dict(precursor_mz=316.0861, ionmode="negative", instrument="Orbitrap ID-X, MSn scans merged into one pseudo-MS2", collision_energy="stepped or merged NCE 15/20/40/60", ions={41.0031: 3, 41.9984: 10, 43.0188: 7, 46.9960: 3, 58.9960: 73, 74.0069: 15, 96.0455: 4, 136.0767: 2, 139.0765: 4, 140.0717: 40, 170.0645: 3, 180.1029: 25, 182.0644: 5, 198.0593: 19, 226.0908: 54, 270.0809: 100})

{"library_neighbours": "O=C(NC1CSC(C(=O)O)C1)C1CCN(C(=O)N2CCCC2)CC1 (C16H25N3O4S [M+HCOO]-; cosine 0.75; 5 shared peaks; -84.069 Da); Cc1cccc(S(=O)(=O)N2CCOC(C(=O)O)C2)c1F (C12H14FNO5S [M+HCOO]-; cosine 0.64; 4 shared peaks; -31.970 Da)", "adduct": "[M+HCOO]-", "candidate_formulas": "C12H17NO4S (+0.3 ppm), C15H14ClN3 (+1.0 ppm), C10H19F2NOS2 (+1.0 ppm), C11H15FN3O2P (-2.6 ppm), C13H13N5S (-4.7 ppm); 12 CHNOPSFCl formulas within 5 ppm", "formula": "C12H17NO4S", "smiles": "C1(C(=O)NC2CSC(C(=O)O)C2)CC2CCC1O2"}
